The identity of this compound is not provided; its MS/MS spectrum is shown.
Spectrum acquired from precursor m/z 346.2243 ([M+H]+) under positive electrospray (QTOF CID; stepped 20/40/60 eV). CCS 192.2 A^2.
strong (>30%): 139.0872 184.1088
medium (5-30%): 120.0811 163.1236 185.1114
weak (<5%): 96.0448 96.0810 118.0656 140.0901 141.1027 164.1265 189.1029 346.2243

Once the [M+H]+ adduct is accounted for, M = 346.2243 - 1.0073 = 345.2170 Da.
Of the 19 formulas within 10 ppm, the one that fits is C18H27N5O2 (+1.6 ppm, RDBE 8).
Fragments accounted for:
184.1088 C8H14N3O2+, loss of C10H14N2
163.1236 C10H15N2+, loss of C8H13N3O2
139.0872 C7H11N2O+, loss of C11H17N3O
120.0811 C8H10N+, loss of C10H18N4O2
96.0810 C6H10N+, loss of C12H18N4O2
ID: NC(=O)CN1CCC(NC(=O)N2CCN(c3ccccc3)CC2)CC1  FORMULA: C18H27N5O2
